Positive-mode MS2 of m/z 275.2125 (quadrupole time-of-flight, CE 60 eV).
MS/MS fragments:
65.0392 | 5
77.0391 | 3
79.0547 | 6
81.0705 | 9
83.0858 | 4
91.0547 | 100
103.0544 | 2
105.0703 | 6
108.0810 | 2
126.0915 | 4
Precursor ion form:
[M+H]+
Molecular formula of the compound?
C17H26N2O
Identify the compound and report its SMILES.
CC(C)(CNC1CCCC(C(N)=O)C1)c1ccccc1
Compound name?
3-[(2-methyl-2-phenylpropyl)amino]cyclohexane-1-carboxamide
